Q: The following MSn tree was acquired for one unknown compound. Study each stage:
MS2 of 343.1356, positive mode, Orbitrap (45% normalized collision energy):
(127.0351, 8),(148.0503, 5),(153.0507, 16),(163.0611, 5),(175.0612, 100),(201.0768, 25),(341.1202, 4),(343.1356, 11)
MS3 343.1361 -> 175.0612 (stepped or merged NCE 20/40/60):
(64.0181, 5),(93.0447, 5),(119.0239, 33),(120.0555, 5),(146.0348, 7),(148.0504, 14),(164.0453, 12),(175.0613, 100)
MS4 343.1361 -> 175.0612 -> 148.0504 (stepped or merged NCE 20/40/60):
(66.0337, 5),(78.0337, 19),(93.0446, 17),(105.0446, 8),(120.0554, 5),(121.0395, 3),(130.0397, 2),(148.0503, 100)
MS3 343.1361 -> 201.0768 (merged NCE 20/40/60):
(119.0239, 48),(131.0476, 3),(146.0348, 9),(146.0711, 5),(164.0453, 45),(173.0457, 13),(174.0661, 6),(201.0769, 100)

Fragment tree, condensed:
C18H17F2N4O+ -(C10H10F2)-> C8H7N4O+ -(CHN)-> C7H6N3O+
C18H17F2N4O+ -(C8H8F2)-> C10H9N4O+
Which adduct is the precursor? [M+H]+. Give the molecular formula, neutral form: C18H16F2N4O. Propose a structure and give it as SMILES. O=c1[nH]cnc2c(N3CCC(c4ccc(F)c(F)c4)CC3)nccc12.
